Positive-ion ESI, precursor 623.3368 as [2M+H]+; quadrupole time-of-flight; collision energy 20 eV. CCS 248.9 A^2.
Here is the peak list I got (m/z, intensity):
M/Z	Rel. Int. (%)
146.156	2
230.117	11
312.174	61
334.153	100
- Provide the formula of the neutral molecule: C18H21N3O2
- SMILES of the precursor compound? O=C(NC(c1cnn(C)c1)C(C)C)c1coc2c(C)cccc12
